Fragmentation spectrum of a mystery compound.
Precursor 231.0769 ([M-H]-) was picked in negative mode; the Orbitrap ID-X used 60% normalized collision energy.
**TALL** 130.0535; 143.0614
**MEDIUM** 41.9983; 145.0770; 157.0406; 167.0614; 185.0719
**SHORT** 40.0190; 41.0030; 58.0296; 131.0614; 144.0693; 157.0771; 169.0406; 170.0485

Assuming [M-H]-, subtracting the adduct gives 231.0769 + 1.0073 = 232.0842 Da for the neutral.
Accurate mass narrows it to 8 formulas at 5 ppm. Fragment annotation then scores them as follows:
C10H14F2N2S -1.7 ppm, 26%
C6H13N6O2P +1.8 ppm, 90%
C12H12N2O3 -2.7 ppm, 100%
Flag: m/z 167.0614 has no C6H13N6O2P-derived formula; C12H12N2O3 gives C11H7N2-.
Best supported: C12H12N2O3, mass error -2.7 ppm, RDBE 8.
Fragment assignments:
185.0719 C11H9N2O-, loss of formic acid (or H2O + CO) (CH2O2)
167.0614 C11H7N2-, loss of CH4O3
157.0406 C9H5N2O-, loss of C3H6O2
145.0770 C9H9N2-, loss of C3H2O3
143.0614 C9H7N2-, loss of C3H4O3
130.0535 C8H6N2-, loss of C4H5O3
41.9983 CNO-, loss of C11H11NO2; cyanate
Explained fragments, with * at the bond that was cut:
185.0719 *Cn1ccc2c(NC(C)=O)cccc21
157.0406 *C(=O)Nc1cccc2c1ccn2*
145.0770 *Cn1ccc2c(N*)cccc21
143.0614 *Cn1ccc2c(N*)cccc21
With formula C12H12N2O3, the structure that explains the spectrum is CC(=O)Nc1cccc2c1ccn2CC(=O)O.
